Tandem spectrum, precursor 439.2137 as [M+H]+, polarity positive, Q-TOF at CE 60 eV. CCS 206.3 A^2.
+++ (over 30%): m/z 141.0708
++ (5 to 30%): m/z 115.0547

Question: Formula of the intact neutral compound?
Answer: C27H26N4O2
Question: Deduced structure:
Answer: O=C(c1ccc(=O)n(Cc2ccccc2)n1)N1CCN(Cc2cccc3ccccc23)CC1
